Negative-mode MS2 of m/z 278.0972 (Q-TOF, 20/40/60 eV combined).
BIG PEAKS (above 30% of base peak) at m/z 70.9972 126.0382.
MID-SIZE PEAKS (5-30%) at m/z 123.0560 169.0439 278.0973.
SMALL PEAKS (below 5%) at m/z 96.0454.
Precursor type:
[M-H]-
Neutral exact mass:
279.1041
Formula:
C13H17N3O2S
Assigned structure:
Cc1onc(C)c1CNC(=O)c1sc(CC)nc1C
